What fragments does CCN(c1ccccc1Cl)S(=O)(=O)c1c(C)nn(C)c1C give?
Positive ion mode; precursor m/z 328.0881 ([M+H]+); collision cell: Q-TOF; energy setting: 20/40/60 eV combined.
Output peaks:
94.066 | 6 "C6H8N+"
95.062 | 4 "C5H7N2+"
109.077 | 12 "C6H9N2+"
110.084 | 57 "C6H10N2+"
118.066 | 3 "C8H8N+"
140.027 | 35 "C5H6N3S+"
154.043 | 6 "C6H8N3S+"
155.050 | 10
173.039 | 7
328.089 | 100 "C14H19ClN3O2S+"
